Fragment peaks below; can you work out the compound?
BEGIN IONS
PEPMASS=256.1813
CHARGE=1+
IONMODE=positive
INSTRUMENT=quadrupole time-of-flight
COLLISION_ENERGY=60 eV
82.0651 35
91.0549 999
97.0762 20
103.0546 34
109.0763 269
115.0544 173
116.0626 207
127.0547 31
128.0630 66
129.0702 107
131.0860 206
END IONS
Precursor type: [M+H]+. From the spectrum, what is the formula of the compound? C16H21N3. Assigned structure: c1ccc2c(c1)CCCC2NCc1c(C)n[nH]c1C.
